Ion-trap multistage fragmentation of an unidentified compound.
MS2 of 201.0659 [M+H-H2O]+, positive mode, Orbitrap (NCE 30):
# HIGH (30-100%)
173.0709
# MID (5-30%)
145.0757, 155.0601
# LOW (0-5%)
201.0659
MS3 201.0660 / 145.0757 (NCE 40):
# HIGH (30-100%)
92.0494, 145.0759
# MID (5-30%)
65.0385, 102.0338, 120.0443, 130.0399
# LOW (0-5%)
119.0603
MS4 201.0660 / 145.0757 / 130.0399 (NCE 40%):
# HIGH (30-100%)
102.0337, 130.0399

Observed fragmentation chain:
C11H9N2O2+, minus C2O2 gives C9H9N2+
{"formula": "C11H10N2O3", "smiles": "O=C(O)CCc1nc2ccccc2[nH]c1=O"}
